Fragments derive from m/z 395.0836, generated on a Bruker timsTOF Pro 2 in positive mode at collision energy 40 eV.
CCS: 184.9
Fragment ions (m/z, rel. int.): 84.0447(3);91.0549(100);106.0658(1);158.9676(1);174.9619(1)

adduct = [M+H]+
formula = C18H19ClN2O4S
fragments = 91.0549 C7H7+
smiles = O=C(NCc1ccccc1)C1CN(S(=O)(=O)c2ccccc2Cl)CCO1
